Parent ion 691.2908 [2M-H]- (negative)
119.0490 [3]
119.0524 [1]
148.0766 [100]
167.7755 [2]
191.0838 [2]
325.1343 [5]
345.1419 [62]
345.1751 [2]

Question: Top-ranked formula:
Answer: C19H20F2N2O2
Question: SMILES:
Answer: CC(Cc1c(F)cccc1F)NC(=O)N1CCc2ccc(O)cc2C1
Question: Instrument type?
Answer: Bruker timsTOF Pro 2
Question: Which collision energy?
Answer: 60 eV
Question: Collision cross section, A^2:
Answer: 247.7
